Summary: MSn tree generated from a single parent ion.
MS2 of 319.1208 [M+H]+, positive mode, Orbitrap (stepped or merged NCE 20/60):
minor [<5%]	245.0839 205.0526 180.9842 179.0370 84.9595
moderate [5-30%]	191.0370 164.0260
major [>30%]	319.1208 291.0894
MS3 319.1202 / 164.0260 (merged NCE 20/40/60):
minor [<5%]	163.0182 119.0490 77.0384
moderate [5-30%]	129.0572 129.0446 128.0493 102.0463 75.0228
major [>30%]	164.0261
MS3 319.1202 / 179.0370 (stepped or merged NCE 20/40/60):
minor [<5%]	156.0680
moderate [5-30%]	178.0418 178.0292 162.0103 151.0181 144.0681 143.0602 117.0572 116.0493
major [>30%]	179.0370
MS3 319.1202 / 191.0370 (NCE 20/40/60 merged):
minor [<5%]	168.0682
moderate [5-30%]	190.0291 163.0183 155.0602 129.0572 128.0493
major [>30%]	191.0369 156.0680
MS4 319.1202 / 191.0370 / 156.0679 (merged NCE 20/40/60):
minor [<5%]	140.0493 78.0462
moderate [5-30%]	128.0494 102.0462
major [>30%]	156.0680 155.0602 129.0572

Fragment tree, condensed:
C17H20ClN2O2+, minus C8H13NO2 gives C9H7ClN+
C17H20ClN2O2+, minus C8H12O2 gives C9H8ClN2+
C17H20ClN2O2+, minus C7H12O2 gives C10H8ClN2+, minus Cl gives C10H8N2+
Formula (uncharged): C17H19ClN2O2
Compound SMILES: CCOC(=O)C1CCN(c2ccnc3cc(Cl)ccc23)CC1
